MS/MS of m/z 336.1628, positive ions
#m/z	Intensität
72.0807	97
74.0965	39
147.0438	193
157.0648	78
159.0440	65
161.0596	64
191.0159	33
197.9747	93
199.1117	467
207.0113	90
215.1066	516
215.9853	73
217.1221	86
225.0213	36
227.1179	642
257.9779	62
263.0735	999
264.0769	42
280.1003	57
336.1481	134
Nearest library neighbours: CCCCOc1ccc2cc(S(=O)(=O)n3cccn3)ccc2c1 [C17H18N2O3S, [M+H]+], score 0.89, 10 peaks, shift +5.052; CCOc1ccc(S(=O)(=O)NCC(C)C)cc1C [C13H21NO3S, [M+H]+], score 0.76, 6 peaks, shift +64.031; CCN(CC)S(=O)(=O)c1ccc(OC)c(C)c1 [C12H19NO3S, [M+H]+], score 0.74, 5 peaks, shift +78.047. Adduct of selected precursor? [M+H]+. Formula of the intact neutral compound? C18H25NO3S. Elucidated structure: CCCCOc1ccc2cc(S(=O)(=O)NCC(C)C)ccc2c1. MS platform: Orbitrap ID-X. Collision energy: 20% (normalized).
